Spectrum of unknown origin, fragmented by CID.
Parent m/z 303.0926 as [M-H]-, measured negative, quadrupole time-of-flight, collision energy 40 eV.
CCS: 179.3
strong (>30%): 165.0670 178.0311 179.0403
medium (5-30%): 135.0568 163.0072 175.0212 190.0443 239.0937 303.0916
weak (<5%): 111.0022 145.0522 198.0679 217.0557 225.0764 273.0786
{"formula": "C14H16N4O2S", "name": "N-[4-(1-methyl-1H-pyrazol-4-yl)-1,3-thiazol-2-yl]-5-oxaspiro[2.4]heptane-1-carboxamide", "smiles": "c1(NC(=O)C2CC23CCOC3)nc(-c2cnn(C)c2)cs1"}
